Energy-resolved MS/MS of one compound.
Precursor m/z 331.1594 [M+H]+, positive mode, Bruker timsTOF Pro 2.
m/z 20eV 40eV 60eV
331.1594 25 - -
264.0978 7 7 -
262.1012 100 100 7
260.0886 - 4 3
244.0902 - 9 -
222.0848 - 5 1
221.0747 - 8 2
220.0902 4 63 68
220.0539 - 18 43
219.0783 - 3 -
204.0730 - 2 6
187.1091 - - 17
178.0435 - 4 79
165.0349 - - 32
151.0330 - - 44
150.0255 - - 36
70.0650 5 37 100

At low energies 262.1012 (C13H16N3OS+) dominates the spectrum; 70.0650 (C4H8N+) does so at high energies.
Formula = C17H22N4OS
Smiles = O=C(CC1CCCN1)Nc1ccc2nc(N3CCCC3)sc2c1
